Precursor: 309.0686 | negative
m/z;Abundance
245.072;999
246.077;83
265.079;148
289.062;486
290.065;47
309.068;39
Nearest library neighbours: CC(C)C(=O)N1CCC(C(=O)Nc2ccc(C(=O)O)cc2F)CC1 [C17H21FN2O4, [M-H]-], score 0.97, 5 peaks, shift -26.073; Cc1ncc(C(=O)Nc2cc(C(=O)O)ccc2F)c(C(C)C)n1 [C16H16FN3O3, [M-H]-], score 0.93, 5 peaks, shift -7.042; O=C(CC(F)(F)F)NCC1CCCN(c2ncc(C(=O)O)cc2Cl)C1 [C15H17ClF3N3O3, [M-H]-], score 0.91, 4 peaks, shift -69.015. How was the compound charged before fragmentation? [M-H]-. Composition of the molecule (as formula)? C17H11FN2O3. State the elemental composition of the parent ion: C17H10FN2O3-. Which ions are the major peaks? 289.062 C17H9N2O3-; 265.079 C16H10FN2O-; 245.072 C16H9N2O-. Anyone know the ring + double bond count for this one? 13. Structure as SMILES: O=C(O)c1ccc(F)c(NC(=O)c2ccc3ncccc3c2)c1. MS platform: Bruker timsTOF Pro 2. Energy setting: 20 eV. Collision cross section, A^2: 242.5.
